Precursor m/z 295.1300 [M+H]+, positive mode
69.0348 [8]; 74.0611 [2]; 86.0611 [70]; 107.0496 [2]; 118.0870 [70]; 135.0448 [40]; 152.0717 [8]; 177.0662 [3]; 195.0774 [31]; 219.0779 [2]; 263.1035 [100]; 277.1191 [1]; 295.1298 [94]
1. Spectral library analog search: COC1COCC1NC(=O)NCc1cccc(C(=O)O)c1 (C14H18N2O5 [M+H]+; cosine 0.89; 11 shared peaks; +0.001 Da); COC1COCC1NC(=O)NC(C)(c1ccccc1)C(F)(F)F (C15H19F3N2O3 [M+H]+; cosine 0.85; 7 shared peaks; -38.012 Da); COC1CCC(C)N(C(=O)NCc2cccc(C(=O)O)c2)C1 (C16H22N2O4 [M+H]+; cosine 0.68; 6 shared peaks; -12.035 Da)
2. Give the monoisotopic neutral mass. 294.1216
3. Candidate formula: C14H18N2O5
4. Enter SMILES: C(NC(=O)NC1COCC1OC)c1ccc(C(=O)O)cc1
5. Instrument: Bruker timsTOF Pro 2
6. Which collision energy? 20 eV
